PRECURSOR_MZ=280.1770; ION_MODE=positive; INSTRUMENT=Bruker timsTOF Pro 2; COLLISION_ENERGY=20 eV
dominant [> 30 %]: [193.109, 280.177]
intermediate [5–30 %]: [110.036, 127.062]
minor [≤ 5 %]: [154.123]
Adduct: [M+H]+
Formula: C13H21N5O2
Smiles: Cn1ncc(C(=O)NC2CCCC2N2CCC(O)C2)n1
